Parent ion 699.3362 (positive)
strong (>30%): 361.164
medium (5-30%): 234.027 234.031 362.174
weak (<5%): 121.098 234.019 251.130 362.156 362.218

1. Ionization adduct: [2M+Na]+
2. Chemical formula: C19H22N4O2
3. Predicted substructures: amide, benzene ring, pyrazole, pyrimidine
4. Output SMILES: CCC1CCCCCN1C(=O)c1c[nH]n2c1nc(=O)c1ccccc12
5. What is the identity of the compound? 3-(2-ethylazepane-1-carbonyl)-1H,5H-pyrazolo[1,5-a]quinazolin-5-one
6. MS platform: Bruker timsTOF Pro 2
7. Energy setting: 40 eV
8. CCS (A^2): 264.1
